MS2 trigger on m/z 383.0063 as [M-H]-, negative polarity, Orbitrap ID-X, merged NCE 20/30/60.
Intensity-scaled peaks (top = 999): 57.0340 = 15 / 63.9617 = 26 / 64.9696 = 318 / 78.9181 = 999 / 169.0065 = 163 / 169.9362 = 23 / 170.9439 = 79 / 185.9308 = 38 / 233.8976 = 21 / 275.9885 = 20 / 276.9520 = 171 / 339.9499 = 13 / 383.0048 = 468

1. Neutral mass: 384.0143
2. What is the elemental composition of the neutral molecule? C15H17BrN2O3S
3. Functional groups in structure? sulfonamide; benzene ring; pyridine; aryl bromide
4. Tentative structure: c1cnccc1CNS(=O)(=O)c1ccc(Br)c(OCCC)c1
